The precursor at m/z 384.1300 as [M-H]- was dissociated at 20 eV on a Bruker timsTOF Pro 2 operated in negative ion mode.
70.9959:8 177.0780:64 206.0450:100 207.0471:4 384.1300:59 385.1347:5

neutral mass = 385.1373
formula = C19H20FN5OS
precursor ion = C19H19FN5OS-
fragments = 206.0450 C11H9FNS-; 177.0780 C8H9N4O-
rdbe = 12
smiles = c1(CNC(=O)c2sc(Cc3ccc(F)cc3)nc2C)ccnc(N(C)C)n1
